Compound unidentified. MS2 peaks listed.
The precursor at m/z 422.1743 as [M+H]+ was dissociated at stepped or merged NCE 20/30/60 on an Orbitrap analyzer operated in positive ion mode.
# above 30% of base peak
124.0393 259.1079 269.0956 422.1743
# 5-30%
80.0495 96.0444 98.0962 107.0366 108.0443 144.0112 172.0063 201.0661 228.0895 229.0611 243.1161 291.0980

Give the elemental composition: C20H27N3O5S
What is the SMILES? c1c(S(=O)(=O)N2CCCC(C)C2)cc(C(=O)Nc2cc(OC)ccc2OC)n1C
